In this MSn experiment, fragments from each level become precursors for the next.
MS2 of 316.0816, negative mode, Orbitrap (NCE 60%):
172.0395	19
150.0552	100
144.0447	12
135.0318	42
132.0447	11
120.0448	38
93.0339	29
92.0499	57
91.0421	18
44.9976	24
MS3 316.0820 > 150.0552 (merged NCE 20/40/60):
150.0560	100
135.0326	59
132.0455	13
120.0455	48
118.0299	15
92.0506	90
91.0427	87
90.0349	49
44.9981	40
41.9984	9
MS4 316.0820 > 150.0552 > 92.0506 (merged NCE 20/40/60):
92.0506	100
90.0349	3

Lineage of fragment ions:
C16H14NO6- -(C8H6O4)-> C8H8NO2- -(C2H2O2)-> C6H6N-
{"adduct": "[M-H]-", "formula": "C16H15NO6", "smiles": "O=C(OC)c1ccccc1NC(=O)C1C2C=CC(O2)C1C(=O)O"}
